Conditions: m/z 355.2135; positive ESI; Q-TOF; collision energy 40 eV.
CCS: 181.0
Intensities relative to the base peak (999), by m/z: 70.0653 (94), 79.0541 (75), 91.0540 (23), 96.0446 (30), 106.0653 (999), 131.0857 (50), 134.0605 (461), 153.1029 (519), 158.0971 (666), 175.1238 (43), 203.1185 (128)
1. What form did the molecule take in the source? [M+H]+
2. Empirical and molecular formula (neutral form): C20H26N4O2
3. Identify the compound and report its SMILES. c1cccc(C(C(N)=O)N2CCC(Oc3ccnc(CN(C)C)c3)C2)c1
